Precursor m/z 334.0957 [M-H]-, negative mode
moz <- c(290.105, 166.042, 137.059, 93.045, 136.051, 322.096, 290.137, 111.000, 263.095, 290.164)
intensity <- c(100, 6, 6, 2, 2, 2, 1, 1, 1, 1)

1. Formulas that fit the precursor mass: C14H22FNO3S2 (+1.4 ppm), C16H18ClN3O3 (-2.1 ppm), C17H21NO2S2 (+4.8 ppm); 37 CHNOPSFCl formulas within 5 ppm
2. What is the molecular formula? C16H18ClN3O3
3. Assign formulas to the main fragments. 290.105 C15H17ClN3O-; 166.042 C9H9ClN-; 137.059 C6H7N3O-
4. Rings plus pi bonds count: 9
5. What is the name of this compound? 2-(4-chlorophenyl)-2-[2-(1H-pyrazol-1-yl)propanamido]butanoic acid
6. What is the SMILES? CCC(NC(=O)C(C)n1cccn1)(C(=O)O)c1ccc(Cl)cc1
7. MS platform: Orbitrap ID-X
8. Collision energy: NCE 15%
